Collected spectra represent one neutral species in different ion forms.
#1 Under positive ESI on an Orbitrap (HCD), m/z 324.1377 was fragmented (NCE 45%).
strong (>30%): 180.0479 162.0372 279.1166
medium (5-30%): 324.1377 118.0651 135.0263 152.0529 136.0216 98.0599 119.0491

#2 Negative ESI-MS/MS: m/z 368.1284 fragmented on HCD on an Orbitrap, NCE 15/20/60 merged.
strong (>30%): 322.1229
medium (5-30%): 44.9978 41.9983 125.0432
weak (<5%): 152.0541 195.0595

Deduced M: 323.1304 from 324.1377 as [M+H]+, 323.1302 from 368.1284 as [M+HCOO]-.
FORMULA: C15H21N3O3S
FRAGMENTS: from the [M+H]+ precursor, 279.1166 C14H19N2O2S+; 180.0479 C9H10NOS+; 162.0372 C9H8NS+; 152.0529 C8H10NS+; 135.0263 C8H7S+
SMILES: NC(=O)C1(O)CCN(C(=O)c2scnc2C2CCCC2)CC1
NAME: 1-(4-cyclopentyl-1,3-thiazole-5-carbonyl)-4-hydroxypiperidine-4-carboxamide
